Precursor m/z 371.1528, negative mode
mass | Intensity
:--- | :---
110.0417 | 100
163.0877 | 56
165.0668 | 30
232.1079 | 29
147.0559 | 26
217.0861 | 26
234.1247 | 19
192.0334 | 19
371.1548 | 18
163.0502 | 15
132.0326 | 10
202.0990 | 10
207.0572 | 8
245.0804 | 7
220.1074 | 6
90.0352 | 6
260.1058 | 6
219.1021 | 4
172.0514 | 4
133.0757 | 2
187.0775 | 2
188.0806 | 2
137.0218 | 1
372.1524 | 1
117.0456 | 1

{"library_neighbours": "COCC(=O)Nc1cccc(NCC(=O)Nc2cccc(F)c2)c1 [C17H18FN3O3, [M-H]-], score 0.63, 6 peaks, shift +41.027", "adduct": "[M-H]-", "neutral_mass": "372.1598", "candidate_formulas": "C19H21FN4O3 (+0.8 ppm), C11H22F6N4O3 (+1.3 ppm), C18H28O6S (-1.6 ppm); 82 CHNOPSFCl formulas within 10 ppm", "formula": "C19H21FN4O3", "rdbe": "11", "smiles": "C1COCCN1c1ccc(C(=O)N(C)CC(=O)Nc2cccc(F)c2)cn1", "instrument": "Bruker timsTOF Pro 2", "collision_energy": "40 eV", "ccs": "196.7"}
